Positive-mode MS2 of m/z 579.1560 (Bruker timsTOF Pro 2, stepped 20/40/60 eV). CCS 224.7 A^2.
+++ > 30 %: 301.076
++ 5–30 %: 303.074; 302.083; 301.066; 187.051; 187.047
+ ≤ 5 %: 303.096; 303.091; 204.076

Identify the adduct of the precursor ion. [2M+Na]+
Monoisotopic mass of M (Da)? 278.0837
Give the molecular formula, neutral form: C12H14N4O2S
Detected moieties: amide; thiazole; pyrimidine
What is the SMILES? O=C(Cc1c(C)nc(C)[nH]c1=O)Nc1nc(C)cs1
Which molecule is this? 2-(2,4-dimethyl-6-oxo-1,6-dihydropyrimidin-5-yl)-N-(4-methyl-1,3-thiazol-2-yl)acetamide
